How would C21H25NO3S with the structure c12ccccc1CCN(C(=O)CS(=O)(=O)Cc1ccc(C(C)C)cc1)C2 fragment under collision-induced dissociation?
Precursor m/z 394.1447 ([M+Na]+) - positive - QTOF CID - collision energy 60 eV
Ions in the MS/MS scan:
**0-5%** 93.0699 [C7H9+] 103.0550 [C8H7+]
**5-30%** 77.0378 [C6H5+] 79.0541 [C6H7+] 91.0542 [C7H7+] 115.0548 117.0698 [C9H9+] 118.0774 [C9H10+] 131.0861 [C10H11+]
**30-100%** 105.0700 [C8H9+] 133.1014 [C10H13+]
